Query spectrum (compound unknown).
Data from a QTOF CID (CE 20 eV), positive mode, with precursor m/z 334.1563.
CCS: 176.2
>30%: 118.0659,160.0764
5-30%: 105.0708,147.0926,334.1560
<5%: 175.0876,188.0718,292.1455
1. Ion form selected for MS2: [M+H]+
2. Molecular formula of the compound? C20H19N3O2
3. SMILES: CC(=O)N1c2ccccc2CC1c1nc(Cc2ccccc2C)no1
